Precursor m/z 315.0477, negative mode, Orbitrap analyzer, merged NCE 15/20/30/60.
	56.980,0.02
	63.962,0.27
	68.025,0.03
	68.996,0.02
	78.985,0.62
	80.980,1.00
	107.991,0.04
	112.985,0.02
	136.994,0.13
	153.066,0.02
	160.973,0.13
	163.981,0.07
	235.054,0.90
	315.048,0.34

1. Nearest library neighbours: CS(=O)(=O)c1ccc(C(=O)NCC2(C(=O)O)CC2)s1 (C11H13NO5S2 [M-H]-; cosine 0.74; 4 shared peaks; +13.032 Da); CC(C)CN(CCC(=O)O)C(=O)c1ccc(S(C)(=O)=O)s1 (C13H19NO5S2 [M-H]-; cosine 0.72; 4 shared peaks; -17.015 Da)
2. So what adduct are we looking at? [M-H]-
3. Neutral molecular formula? C12H16N2O4S2
4. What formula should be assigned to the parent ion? C12H15N2O4S2-
5. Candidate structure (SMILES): CS(=O)(=O)c1cc(C(=O)NCC(=O)N2CCCC2)cs1
